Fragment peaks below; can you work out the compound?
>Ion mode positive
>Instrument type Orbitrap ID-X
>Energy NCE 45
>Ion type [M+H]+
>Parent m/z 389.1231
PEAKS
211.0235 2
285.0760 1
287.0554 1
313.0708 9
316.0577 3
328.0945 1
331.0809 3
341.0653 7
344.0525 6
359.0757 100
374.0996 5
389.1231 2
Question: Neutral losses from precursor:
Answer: CH3 (a methyl radical) to 374.0996
Question: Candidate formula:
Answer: C20H20O8
Question: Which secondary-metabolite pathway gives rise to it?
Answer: Shikimates and Phenylpropanoids > Flavonoids
Question: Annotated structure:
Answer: COc1ccc(-c2cc(=O)c3c(OC)c(OC)c(OC)c(OC)c3o2)cc1O
Question: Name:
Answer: 3'-Demethylnobiletin
